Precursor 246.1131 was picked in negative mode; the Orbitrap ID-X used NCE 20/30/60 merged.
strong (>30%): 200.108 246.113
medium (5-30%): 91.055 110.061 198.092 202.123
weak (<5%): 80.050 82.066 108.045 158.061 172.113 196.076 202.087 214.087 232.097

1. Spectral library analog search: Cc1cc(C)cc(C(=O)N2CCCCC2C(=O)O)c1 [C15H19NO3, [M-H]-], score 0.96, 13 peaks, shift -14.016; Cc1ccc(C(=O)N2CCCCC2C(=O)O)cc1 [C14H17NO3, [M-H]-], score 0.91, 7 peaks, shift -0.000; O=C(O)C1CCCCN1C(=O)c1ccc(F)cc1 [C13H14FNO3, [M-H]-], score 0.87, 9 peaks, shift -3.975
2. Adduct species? [M-H]-
3. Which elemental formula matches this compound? C14H17NO3
4. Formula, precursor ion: C14H16NO3-
5. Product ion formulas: 202.123 C13H16NO-, 200.108 C13H14NO-, 110.061 C6H8NO-
6. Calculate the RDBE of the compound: 7
7. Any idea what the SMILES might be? Cc1cccc(C(=O)N2CCCCC2C(=O)O)c1
8. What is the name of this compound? 1-(3-METHYLBENZOYL)PIPERIDINE-2-CARBOXYLIC ACID
